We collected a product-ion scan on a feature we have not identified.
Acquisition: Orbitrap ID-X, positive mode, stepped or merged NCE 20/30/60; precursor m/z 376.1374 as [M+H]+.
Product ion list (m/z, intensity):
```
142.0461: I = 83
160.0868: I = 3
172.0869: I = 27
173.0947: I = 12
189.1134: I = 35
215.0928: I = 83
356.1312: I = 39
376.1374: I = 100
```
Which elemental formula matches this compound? C18H16F3N5O. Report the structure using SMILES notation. Cn1nc(-c2cccnc2)cc1CNC(=O)Nc1ccc(C(F)(F)F)cc1.
